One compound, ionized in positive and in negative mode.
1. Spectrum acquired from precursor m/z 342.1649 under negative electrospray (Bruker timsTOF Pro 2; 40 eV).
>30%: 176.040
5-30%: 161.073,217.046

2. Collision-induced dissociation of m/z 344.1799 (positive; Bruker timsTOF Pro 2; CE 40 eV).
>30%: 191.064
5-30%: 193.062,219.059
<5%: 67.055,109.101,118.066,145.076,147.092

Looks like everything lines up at 343.1722 from 342.1649 as [M-H]-; 343.1726 from 344.1799 as [M+H]+ neutral.
From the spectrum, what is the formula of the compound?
C19H25N3OS
Which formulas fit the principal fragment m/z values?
from the [M-H]- precursor, 217.046 C11H9N2OS-; 176.040 C9H8N2S-
SMILES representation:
Cc1nc(SCC(=O)NCCC2=CCCCC2)c(C#N)c(C)c1C
